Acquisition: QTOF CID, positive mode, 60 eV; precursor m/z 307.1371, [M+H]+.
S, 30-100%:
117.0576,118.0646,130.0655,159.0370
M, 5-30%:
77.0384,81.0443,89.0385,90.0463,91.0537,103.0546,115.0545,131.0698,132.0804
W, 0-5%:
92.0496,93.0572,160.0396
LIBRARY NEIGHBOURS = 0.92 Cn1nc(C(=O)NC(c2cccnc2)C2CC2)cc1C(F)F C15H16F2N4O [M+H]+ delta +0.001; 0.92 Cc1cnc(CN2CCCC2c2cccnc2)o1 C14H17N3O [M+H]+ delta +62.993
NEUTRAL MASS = 306.1292
CANDIDATE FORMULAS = C15H16F2N4O (+2.0 ppm), C15H19FN4S (-5.3 ppm), C11H23N4O2PS (+6.2 ppm), C14H20F2O5 (+6.3 ppm), C12H20F2N4OS (-9.0 ppm); 34 CHNOPSFCl formulas within 10 ppm
FORMULA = C15H16F2N4O
FRAGMENTS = 159.0370 C6H5F2N2O+; 130.0655 C9H8N+; 115.0545 C9H7+; 103.0546 C8H7+; 77.0384 C6H5+
SMILES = c1c(C(=O)NCC2CC2c2cccnc2)nn(C)c1C(F)F
